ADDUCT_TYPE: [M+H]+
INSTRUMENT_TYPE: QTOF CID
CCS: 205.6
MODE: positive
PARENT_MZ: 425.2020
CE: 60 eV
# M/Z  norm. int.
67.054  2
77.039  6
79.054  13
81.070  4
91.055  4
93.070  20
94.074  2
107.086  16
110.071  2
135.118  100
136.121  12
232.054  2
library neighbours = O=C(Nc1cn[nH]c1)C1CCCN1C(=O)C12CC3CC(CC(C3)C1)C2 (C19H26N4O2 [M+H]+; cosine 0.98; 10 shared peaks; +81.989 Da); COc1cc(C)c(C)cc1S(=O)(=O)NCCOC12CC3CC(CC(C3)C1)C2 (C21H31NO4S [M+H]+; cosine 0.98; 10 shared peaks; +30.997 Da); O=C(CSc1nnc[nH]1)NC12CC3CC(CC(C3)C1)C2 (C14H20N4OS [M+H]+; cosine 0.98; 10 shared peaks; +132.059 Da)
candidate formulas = C13H29N8O6P (-0.1 ppm), C11H31F2N8O3PS (+0.4 ppm), C23H25F5N2 (+2.2 ppm), C15H24F4N8O2 (-2.6 ppm), C23H28N4O2S (+3.4 ppm); 133 CHNOPSFCl formulas within 10 ppm
formula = C23H28N4O2S
precursor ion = C23H29N4O2S+
fragments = 135.118 C10H15+, 107.086 C8H11+, 93.070 C7H9+, 79.054 C6H7+, 77.039 C6H5+
rdbe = 12
name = 2-({[(adamantan-1-yl)carbamoyl]methyl}sulfanyl)-N-(1-methyl-1H-pyrazol-3-yl)benzamide
smiles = Cn1ccc(NC(=O)c2ccccc2SCC(=O)NC23CC4CC(CC(C4)C2)C3)n1
